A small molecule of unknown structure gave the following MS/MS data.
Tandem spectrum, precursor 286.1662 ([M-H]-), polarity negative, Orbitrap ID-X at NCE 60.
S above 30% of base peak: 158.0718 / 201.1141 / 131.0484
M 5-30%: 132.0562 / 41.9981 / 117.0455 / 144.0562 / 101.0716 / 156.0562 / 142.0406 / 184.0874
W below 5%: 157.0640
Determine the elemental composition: C15H21N5O. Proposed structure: CN(C)CC(=O)N1CCN(c2cccc3[nH]cnc23)CC1.
